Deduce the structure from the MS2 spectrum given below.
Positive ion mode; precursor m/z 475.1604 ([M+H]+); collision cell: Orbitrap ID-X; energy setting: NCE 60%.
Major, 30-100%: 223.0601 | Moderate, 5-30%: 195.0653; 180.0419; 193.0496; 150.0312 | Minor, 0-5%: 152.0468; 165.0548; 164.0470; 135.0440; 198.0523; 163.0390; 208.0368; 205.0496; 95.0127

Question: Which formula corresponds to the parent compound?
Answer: C24H26O10
Question: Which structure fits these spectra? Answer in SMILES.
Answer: c1(OC)cc2c(c(O)c1C(=O)c1c(OC)cc(OC)cc1C(=O)OC)C1CCC(O)C(C)(O2)O1
